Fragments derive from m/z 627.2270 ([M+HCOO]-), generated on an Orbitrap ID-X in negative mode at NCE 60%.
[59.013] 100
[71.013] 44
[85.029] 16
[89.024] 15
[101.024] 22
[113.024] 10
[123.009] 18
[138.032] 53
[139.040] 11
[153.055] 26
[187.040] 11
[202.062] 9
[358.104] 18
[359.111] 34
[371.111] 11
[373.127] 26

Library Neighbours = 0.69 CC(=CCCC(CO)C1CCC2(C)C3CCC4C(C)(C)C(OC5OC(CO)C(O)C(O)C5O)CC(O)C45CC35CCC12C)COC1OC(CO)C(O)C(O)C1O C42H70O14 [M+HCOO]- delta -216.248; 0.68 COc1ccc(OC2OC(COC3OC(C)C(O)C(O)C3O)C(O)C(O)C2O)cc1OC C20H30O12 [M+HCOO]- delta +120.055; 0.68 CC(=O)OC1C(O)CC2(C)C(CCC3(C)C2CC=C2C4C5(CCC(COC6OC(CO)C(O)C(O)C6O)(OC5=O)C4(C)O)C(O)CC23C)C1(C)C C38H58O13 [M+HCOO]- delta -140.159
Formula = C28H38O13
Diagnostic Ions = 59.013 = acetate or sugar cross-ring ion
Groups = phenol, alcohol, methoxy, glycoside, benzene ring
Smiles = c12cc(OC)c(O)c(OC)c1C(c1cc(OC)c(O)c(OC)c1)C(CO)C(COC1OC(CO)C(O)C(O)C1O)C2
